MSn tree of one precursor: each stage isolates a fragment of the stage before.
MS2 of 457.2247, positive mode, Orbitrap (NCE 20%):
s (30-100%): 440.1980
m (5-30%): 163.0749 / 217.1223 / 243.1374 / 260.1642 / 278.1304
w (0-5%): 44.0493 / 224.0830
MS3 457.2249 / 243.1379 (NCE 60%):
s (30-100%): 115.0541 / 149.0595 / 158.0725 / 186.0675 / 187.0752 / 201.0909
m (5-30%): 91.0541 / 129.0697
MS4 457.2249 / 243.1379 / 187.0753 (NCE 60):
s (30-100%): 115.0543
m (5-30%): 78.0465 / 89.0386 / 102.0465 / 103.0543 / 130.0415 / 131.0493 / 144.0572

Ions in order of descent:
C24H30FN4O4+, minus C8H11FN4O2 gives C16H19O2+, minus C4H8 gives C12H11O2+
- PRECURSOR_TYPE: [M+NH4]+
- Predicted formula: C24H26FN3O4
- 2D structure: CC1c2cc3c(cc2C2(CCCC2)CN1C(=O)Nc1ccc(F)c(C(N)=O)c1)OCCO3
